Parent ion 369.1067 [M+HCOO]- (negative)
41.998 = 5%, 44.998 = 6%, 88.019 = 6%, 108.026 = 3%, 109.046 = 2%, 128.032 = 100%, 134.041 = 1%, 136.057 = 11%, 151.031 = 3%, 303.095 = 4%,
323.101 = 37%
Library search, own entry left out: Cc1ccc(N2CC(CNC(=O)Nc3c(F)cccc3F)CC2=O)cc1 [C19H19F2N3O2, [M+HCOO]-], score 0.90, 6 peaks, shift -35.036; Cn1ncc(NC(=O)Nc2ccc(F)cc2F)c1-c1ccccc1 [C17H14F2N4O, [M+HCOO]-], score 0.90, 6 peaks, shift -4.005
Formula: C16H15F3N2O2
Key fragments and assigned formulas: 323.101 C16H14F3N2O2-; 136.057 C8H7FN-; 128.032 C6H4F2N-
Which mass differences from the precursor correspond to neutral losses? CH2O2 (formic acid from the adduct) to 323.101
Are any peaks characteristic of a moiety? 41.998 = cyanate
What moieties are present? methoxy; urea; benzene ring; aryl fluoride
Connectivity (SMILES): COC(CNC(=O)Nc1c(F)cccc1F)c1cccc(F)c1
Instrument: Orbitrap ID-X, MSn scans merged into one pseudo-MS2
Energy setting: merged NCE 15/20/40/60
